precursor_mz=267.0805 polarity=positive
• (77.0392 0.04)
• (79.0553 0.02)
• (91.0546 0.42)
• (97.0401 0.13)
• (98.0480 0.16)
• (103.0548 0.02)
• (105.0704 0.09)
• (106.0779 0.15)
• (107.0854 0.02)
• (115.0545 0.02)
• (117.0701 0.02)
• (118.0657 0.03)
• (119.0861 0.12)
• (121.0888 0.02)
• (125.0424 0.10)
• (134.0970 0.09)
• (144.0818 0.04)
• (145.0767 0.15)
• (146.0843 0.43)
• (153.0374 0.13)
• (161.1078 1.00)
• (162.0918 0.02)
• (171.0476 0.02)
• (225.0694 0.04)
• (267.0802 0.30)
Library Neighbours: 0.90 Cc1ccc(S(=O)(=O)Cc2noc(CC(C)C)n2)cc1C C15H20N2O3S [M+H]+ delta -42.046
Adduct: [M+H]+
Neutral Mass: 266.0725
Formula: C12H14N2O3S
Fragments: 153.0374 C8H9OS+; 106.0779 C8H10+; 98.0480 C4H6N2O+; 97.0401 C4H5N2O+; 91.0546 C7H7+
Smiles: Cc1ccc(S(=O)(=O)Cc2noc(C)n2)c(C)c1
Instrument: Bruker timsTOF Pro 2
Collision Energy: stepped 20/40/60 eV
Ccs: 159.2
